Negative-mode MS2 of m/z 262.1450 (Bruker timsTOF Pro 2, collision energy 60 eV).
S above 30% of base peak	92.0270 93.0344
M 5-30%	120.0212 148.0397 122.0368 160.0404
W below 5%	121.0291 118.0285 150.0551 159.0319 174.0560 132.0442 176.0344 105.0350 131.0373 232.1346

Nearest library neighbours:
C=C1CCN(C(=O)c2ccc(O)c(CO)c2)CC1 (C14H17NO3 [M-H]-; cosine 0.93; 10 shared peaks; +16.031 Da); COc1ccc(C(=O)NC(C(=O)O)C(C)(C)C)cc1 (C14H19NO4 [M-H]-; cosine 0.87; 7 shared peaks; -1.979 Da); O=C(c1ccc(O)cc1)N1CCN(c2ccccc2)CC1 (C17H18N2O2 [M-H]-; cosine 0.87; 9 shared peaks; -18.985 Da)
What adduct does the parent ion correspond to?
[M-H]-
Formula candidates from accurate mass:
C15H21NO3 (+0.5 ppm), C13H23F2NS (+1.3 ppm), C13H18FN5 (-8.9 ppm); 9 CHNOPSFCl formulas within 10 ppm
Give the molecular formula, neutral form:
C15H21NO3
Note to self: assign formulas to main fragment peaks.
120.0212 C7H4O2-, 93.0344 C6H5O-, 92.0270 C6H4O-
Inferred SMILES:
CN(C(=O)c1ccc(O)c(CO)c1)C1CCCCC1
